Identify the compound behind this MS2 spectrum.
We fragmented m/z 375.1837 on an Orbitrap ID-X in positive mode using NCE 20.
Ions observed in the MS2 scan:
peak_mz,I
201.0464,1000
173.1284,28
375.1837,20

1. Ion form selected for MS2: [M+H]+
2. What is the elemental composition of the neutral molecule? C21H27ClN2O2
3. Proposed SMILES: OCCOCCN1CCN(C(c2ccccc2)c2ccc(Cl)cc2)CC1
4. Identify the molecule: hydroxyzine
